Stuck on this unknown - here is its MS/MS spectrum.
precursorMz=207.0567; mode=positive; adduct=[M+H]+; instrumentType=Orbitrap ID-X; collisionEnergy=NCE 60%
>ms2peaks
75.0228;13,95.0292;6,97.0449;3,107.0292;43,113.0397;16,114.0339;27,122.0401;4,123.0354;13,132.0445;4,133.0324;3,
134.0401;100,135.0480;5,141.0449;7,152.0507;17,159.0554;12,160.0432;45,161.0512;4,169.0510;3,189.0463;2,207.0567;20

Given [M+H]+, one obtains M = 207.0567 - 1.0073 = 206.0494 Da.
Q: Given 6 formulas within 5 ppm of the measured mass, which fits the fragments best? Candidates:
C11H11O2P -1.2 ppm, 6%
C10H7FN2O2 +1.3 ppm, 99%
C7H8F2N2O3 -4.2 ppm, 7%
The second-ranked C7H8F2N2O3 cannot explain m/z 160.0432, whereas C10H7FN2O2 assigns it as C9H5FN2+.
C10H7FN2O2 (+1.3 ppm, RDBE 8) gives the best fit to the product ions.
Main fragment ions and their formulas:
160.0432 C9H5FN2+, loss of CH3O2
159.0554 C9H7N2O+, loss of CHFO
141.0449 C9H5N2+, loss of CH3FO2
95.0292 C6H4F+, loss of C4H4N2O2
75.0228 C6H3+, loss of C4H5FN2O2
Cleaved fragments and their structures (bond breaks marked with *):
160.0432 *c1ccn(-c2ccccc2F)n1
141.0449 *c1ccn(-c2ccccc2*)n1
95.0292 *c1ccccc1F
75.0228 *c1ccccc1*
In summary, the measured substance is Fc1ccccc1-n1ccc(C(=O)O)n1, of composition C10H7FN2O2.
